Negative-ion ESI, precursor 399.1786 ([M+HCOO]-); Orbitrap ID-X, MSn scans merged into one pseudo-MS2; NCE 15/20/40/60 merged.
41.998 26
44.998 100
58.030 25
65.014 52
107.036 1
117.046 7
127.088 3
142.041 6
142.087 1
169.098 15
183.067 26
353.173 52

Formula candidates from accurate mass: C18H22N6O2 (-0.1 ppm), C18H30N2OS2 (+1.2 ppm), C17H26N2O6 (+3.7 ppm), C17H26F4O3 (-4.0 ppm); 26 CHNOPSFCl formulas within 5 ppm. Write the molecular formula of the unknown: C18H22N6O2. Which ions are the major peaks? 353.173 C18H21N6O2-; 117.046 C7H5N2-; 65.014 C3HN2-; 58.030 C2H4NO-; 41.998 CNO-. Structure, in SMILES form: CC(=O)NC(CC(C)C)c1nc(Cc2nncn2-c2ccccc2)no1.
